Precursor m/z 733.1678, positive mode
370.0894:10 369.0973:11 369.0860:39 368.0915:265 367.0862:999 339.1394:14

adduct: [2M+H]+
formula: C18H14N4O3S
fragments: 367.0862 C18H15N4O3S+
rdbe: 14
instrument: Bruker timsTOF Pro 2
collision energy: 20 eV
ccs: 258.6
